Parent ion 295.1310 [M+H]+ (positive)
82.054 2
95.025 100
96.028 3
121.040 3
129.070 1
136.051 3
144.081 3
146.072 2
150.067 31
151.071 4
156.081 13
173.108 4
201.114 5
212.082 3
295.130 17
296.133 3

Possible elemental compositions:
C15H14N6O (+2.8 ppm), C14H18N2O5 (+7.3 ppm), C12H18N6OS (-8.7 ppm); 34 CHNOPSFCl formulas within 10 ppm
What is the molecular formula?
C15H14N6O
Exercise: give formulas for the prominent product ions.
212.082 C12H10N3O+, 201.114 C11H13N4+, 150.067 C7H8N3O+, 95.025 C4H3N2O+
Which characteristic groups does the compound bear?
amide; benzene ring; pyrazole
Putative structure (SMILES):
O=C(c1cc[nH]n1)N1CC(n2cc(-c3ccccc3)nn2)C1
MS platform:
Bruker timsTOF Pro 2
CE:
20 eV
CCS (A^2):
174.9
